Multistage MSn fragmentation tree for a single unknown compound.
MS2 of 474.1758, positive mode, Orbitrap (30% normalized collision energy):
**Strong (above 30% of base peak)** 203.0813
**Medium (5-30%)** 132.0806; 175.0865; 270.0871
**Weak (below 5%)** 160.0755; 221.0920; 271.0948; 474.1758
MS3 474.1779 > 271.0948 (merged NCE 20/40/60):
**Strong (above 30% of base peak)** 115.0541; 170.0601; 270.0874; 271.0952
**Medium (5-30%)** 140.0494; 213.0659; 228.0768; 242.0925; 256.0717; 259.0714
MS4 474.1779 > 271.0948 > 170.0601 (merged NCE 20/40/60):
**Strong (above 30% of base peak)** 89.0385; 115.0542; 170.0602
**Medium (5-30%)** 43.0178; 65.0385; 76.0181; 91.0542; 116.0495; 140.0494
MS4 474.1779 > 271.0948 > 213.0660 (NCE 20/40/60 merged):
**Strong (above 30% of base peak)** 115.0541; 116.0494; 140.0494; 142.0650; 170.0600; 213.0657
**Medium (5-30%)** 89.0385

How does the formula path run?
C25H24N5O5+ -(C11H11N2O2)-> C14H13N3O3+ -(C3H5N2O2)-> C11H8NO+
C25H24N5O5+ -(C11H11N2O2)-> C14H13N3O3+ -(C2H4NO)-> C12H9N2O2+
Adduct	[M+H]+
Formula	C25H23N5O5
Smiles	Cc1cc(-c2cc(C(=O)NCc3cccc(C4(C)NC(=O)NC4=O)c3)c3c(C)noc3n2)c(C)o1
